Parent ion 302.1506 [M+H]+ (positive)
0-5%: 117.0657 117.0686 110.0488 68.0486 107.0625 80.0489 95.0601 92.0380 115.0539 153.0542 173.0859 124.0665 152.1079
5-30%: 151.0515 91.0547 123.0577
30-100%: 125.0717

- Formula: C16H19N3O3
- Label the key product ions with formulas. 151.0515 C7H7N2O2+, 125.0717 C6H9N2O+, 123.0577 C6H7N2O+, 117.0657 C4H9N2O2+, 91.0547 C7H7+
- Informative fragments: 91.0547 = benzyl/tropylium
- Substructure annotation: alcohol; urea; benzene ring; pyridine
- Assigned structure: Cn1cccc(NC(=O)NC(CO)Cc2ccccc2)c1=O
- Molecule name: 1-[(2S)-1-hydroxy-3-phenylpropan-2-yl]-3-(1-methyl-2-oxo-1,2-dihydropyridin-3-yl)urea
- Instrument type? Bruker timsTOF Pro 2
- Energy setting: 40 eV
- CCS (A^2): 169.2
